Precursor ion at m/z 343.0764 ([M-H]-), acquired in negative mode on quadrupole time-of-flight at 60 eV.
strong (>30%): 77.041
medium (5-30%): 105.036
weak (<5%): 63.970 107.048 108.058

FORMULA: C17H16N2O4S
SMILES: COc1ccccc1S(=O)(=O)Nc1c(C)noc1-c1ccccc1
